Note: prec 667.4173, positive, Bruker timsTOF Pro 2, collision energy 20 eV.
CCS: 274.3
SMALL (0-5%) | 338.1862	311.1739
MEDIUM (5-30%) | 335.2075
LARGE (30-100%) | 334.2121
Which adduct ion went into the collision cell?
[2M+H]+
Formula:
C18H27N3O3
Identify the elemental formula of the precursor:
C36H55N6O6+
Main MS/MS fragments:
334.2121 C18H28N3O3+
